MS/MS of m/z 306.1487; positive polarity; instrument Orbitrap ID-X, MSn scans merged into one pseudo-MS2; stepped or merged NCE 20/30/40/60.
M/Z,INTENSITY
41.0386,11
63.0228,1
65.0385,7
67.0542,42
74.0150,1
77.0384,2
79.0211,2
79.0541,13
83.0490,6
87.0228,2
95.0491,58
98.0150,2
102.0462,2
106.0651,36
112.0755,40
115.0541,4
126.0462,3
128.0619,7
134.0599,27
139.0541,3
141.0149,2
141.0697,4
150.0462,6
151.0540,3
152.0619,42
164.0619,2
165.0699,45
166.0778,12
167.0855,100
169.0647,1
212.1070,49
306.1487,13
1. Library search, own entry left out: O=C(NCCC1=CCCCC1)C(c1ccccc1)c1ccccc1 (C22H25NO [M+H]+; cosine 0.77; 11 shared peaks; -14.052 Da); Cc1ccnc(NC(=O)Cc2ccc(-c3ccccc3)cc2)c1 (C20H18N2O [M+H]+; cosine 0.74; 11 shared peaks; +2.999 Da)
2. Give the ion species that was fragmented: [M+H]+
3. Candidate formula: C20H19NO2
4. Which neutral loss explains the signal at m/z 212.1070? C6H6O
5. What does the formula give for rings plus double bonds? 12
6. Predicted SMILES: O=C(NCCc1ccoc1)C(c1ccccc1)c1ccccc1
